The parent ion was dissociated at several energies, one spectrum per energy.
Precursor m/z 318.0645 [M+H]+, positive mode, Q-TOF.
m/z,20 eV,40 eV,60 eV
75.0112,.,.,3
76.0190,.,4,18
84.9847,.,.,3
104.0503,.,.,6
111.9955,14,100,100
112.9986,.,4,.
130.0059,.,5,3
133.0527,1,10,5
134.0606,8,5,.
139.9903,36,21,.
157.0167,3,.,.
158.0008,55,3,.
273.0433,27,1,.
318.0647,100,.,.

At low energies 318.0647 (C15H13ClN3O3+) dominates the spectrum; 111.9955 (C5H3ClN+) does so at high energies.
Question: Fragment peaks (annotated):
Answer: 273.0433 C14H10ClN2O2+, 139.9903 C6H3ClNO+, 111.9955 C5H3ClN+, 76.0190 C5H2N+
Question: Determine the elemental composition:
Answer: C15H12ClN3O3
Question: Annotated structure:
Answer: NC(=O)C1CN(C(=O)c2cc(Cl)ccn2)c2ccccc2O1
